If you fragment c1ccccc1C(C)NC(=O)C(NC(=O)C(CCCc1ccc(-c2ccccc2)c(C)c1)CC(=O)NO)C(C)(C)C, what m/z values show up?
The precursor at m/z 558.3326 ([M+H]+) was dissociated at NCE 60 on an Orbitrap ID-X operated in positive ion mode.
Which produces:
86.0963 / 1.00, 105.0698 / 0.60, 69.0697 / 0.17, 79.0540 / 0.02, 71.0728 / 0.02, 70.0649 / 0.02, 95.0489 / 0.02, 140.0708 / 0.02
